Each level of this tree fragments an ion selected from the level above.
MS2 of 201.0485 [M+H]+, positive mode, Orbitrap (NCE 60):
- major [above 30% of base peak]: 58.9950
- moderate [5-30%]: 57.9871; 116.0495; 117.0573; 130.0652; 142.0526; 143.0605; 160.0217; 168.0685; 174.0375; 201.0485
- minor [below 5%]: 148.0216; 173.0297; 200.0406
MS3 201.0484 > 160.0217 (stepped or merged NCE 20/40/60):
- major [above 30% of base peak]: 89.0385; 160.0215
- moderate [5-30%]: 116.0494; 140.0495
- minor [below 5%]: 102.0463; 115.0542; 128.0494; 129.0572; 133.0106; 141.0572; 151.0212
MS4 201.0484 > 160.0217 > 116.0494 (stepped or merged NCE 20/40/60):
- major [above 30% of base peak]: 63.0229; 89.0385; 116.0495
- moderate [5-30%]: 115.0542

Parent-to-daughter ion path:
C11H9N2S+ -(C2H3N)-> C9H6NS+ -(CS)-> C8H6N+
{"formula": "C11H8N2S", "np_class": "Alkaloids; Tryptophan alkaloids", "smiles": "c1ccc2c(-c3nccs3)c[nH]c2c1", "name": "Camalexin"}
